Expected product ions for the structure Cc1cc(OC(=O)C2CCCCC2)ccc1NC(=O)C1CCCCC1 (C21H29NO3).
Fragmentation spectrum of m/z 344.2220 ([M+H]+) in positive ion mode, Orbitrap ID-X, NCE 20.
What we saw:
83.0850 10% | 234.1489 19% | 248.1278 2% | 344.2221 100%
